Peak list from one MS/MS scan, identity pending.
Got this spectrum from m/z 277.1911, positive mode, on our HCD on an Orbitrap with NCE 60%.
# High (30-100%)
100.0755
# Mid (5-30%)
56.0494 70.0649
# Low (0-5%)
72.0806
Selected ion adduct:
[M+H]+
Formula, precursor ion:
C16H25N2O2+
Assign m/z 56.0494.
C3H6N+
Marker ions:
100.0755 = methylene-morpholinium
What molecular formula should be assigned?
C16H24N2O2
Compound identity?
Molindone
Tentative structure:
CCc1c(C)[nH]c2c1C(=O)C(CN1CCOCC1)CC2
